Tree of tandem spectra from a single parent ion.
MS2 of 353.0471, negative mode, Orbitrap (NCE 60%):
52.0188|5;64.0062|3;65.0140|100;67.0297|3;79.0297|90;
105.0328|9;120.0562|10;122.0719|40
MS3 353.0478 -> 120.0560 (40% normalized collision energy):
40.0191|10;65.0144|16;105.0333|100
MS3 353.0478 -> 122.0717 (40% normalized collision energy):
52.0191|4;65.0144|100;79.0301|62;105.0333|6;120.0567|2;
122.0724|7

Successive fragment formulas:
C14H14ClN4O3S- -(C8H8ClNO3S)-> C6H6N3-
C14H14ClN4O3S- -(C8H6ClNO3S)-> C6H8N3-
- What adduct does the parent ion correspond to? [M-H]-
- Composition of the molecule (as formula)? C14H15ClN4O3S
- 2D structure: c1cc(Cl)cc(NC(=O)c2cc3n(n2)CCN(C)S3(=O)=O)c1C
